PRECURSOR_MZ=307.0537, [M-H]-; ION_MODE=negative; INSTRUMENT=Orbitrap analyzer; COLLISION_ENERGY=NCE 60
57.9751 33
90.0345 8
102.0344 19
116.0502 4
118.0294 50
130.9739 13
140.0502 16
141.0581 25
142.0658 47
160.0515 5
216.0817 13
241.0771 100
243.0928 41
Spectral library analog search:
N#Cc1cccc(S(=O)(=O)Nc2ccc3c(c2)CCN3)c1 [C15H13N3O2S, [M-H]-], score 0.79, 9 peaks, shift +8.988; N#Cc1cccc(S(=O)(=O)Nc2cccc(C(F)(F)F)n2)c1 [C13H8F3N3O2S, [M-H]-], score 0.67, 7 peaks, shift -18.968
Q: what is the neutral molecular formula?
C17H12N2O2S
Please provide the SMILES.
O=S(=O)(Nc1cccc2ccccc12)c1ccc(C#N)cc1
